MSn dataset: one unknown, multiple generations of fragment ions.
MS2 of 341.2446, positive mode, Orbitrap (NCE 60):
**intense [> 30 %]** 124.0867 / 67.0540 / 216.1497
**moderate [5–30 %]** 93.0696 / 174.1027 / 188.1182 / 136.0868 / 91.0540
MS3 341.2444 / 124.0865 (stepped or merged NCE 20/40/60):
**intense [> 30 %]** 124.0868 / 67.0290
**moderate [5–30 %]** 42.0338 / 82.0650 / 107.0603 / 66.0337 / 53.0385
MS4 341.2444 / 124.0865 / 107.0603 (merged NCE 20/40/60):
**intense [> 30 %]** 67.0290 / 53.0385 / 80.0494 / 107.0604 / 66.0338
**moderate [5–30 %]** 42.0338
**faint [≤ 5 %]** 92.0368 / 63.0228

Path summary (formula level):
C19H29N6+, minus C13H19N3 gives C6H10N3+, minus H3N gives C6H7N2+
ADDUCT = [M+H]+
FORMULA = C19H28N6
SMILES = Cc1cc(C)nc(N2C3CCC2CC(n2cc(C(C)(C)C)nn2)C3)n1
